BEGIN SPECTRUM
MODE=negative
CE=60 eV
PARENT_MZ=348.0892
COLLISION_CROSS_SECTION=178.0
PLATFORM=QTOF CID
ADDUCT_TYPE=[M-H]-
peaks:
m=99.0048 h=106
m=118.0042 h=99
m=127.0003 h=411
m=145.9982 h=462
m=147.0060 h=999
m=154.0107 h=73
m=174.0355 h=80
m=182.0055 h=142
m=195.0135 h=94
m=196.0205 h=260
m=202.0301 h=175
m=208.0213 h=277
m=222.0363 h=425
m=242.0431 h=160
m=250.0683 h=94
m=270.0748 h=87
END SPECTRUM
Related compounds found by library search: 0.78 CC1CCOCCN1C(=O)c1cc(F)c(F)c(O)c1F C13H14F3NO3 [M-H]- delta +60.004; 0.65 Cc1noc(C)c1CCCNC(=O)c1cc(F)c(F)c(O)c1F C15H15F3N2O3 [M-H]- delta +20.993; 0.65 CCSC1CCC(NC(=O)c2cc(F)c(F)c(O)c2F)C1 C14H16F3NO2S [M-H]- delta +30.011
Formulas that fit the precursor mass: C15H16ClF4N3 (-1.2 ppm), C15H18F3NO3S (+1.5 ppm), C18H17F2NO2S (+4.8 ppm), C20H16ClN3O (-4.9 ppm), C12H19N3O7S (+6.0 ppm); 91 CHNOPSFCl formulas within 10 ppm
What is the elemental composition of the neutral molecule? C15H18F3NO3S
Proposed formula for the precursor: C15H17F3NO3S-
functional_groups: amide, phenol, benzene ring, aryl fluoride
Translate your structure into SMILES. C1CCC(S(=O)CC)C(NC(=O)c2cc(F)c(F)c(O)c2F)C1
